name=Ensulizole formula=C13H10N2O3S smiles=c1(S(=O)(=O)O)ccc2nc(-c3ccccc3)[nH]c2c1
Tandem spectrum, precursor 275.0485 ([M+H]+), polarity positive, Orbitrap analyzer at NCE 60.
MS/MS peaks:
minor [up to 5%]	275.0485, 92.0495
intermediate [5 to 30%]	226.0738, 195.0917, 193.0760, 166.0652, 108.0444
dominant [over 30%]	194.0838
